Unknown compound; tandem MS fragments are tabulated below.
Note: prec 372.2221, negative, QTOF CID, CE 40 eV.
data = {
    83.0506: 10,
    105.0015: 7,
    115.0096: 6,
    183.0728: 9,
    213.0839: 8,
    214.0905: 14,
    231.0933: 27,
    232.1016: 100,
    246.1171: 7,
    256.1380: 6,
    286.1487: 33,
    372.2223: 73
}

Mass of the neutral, [M-H]- basis: 372.2221 + 1.0073 = 373.2294 Da
Against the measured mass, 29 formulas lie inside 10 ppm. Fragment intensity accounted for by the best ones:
C19H35NO4S +1.9 ppm, 100%
C11H31N7O7 +2.4 ppm, 90%
C16H33F2NO6 +4.8 ppm, 93%
C19H32FNO5 +7.8 ppm, 94%
C15H31N7O2S +9.1 ppm, 100%
Spectrum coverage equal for C19H35NO4S and C15H31N7O2S. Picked C19H35NO4S, +1.9 ppm, RDBE 3.
Fragment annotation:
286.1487 C14H24NO3S-, loss of C5H10O
232.1016 C10H18NO3S-, loss of C9H16O
231.0933 C10H17NO3S-, loss of C9H17O
214.0905 C10H16NO2S-, loss of C9H18O2
83.0506 C5H7O-, loss of C14H27NO3S
Cleavage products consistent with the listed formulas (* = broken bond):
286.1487 *CC(C)CS(=O)(=O)NC1CCOC2(CCCCC2)C1
232.1016 *S(=O)(=O)NC1CCOC2(CCCCC2)C1
231.0933 *S(=O)(=O)NC1CCOC2(CCCCC2)C1
83.0506 *OC1CCCC1
Structure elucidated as CC(COC1CCCC1)CS(=O)(=O)NC1CCOC2(CCCCC2)C1; its formula is C19H35NO4S.
